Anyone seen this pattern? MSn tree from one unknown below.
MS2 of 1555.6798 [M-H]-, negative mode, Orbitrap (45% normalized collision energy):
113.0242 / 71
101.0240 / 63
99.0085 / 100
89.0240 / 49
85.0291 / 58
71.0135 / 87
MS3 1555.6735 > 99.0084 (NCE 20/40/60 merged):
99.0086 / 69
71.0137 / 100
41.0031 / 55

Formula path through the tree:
C71H111O37- -(C67H108O34)-> C4H3O3-
FORMULA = C71H112O37
CLASS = Lipids and lipid-like molecules > Prenol lipids > Terpene glycosides
NP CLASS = Terpenoids / Triterpenoids
SMILES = CC1OC(OC2C(C)OC(OC(=O)C34CCC(C)(C)CC3C3=CCC5C6(C)CCC(OC7OC(C(=O)O)C(O)C(O)C7OC7OC(CO)C(O)C(O)C7O)C(C)(C=O)C6CCC5(C)C3(C)CC4O)C(OC3OC(C)C(OC4OCC(O)C(OC5OC(CO)C(O)C(O)C5O)C4O)C(O)C3O)C2O)C(O)C(O)C1O
